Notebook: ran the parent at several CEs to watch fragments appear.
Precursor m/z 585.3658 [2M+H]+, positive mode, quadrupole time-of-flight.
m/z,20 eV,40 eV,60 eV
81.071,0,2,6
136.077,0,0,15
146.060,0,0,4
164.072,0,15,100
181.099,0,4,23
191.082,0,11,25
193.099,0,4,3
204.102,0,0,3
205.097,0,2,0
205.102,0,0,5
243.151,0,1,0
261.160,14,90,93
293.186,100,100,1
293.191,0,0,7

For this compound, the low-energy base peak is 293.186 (C16H25N2O3+) and the high-energy base peak is 164.072 (C9H10NO2+).
Fragments	293.186 C16H25N2O3+; 261.160 C15H21N2O2+; 191.082 C10H11N2O2+; 164.072 C9H10NO2+; 136.077 C8H10NO+
Formula	C16H24N2O3
Smiles	COC(C)(CNC(=O)c1cc(O)nc(C(C)C)c1)C1CC1
